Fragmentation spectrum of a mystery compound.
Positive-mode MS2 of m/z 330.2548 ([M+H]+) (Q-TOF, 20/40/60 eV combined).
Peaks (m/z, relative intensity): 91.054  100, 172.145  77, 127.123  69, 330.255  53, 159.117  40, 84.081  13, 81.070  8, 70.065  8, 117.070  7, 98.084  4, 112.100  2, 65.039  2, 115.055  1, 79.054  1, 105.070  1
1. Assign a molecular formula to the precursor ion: C20H32N3O+
2. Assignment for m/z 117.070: C9H9+
3. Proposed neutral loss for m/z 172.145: C12H14
4. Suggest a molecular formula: C20H31N3O
5. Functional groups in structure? amide, tertiary amine, benzene ring, piperazine
6. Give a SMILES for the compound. c1cccc(C2(NC(=O)C(C)N3CCN(C)CC3)CCCCC2)c1
